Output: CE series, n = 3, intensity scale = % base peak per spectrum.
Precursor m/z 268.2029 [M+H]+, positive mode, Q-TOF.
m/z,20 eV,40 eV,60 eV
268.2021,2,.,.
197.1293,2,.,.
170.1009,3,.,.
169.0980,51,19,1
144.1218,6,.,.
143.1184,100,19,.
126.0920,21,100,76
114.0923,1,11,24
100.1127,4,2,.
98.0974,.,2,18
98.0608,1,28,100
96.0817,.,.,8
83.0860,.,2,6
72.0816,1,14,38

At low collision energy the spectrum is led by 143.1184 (C7H15N2O+); at high energy, 98.0608 (C5H8NO+) takes over.
Major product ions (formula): 169.0980 C8H13N2O2+; 143.1184 C7H15N2O+; 126.0920 C7H12NO+; 114.0923 C6H12NO+; 98.0974 C6H12N+; 98.0608 C5H8NO+; 72.0816 C4H10N+. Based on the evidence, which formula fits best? C14H25N3O2. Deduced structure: O=C(NCCC(=O)N1CCCC1)NC1CCCCC1. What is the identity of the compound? 1-cyclohexyl-3-[3-oxo-3-(pyrrolidin-1-yl)propyl]urea.
